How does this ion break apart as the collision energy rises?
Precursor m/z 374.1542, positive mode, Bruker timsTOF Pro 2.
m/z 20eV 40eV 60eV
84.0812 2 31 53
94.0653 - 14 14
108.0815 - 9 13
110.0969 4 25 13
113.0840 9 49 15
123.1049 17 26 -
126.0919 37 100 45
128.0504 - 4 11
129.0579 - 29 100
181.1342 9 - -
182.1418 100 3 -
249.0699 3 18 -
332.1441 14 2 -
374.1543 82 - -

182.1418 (C10H18N2O+) is most intense at low collision energy but is overtaken by 129.0579 (C9H7N+) at high collision energy.
Q: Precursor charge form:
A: [M+H]+
Q: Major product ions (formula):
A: 332.1441 C17H22N3O2S+; 249.0699 C12H13N2O2S+; 182.1418 C10H18N2O+; 129.0579 C9H7N+; 128.0504 C9H6N+; 126.0919 C7H12NO+; 123.1049 C8H13N+; 113.0840 C6H11NO+
Q: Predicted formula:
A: C19H23N3O3S
Q: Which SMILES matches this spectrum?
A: CC(=O)N(CC1CCCN1S(=O)(=O)c1cccc2cnccc12)C1CC1
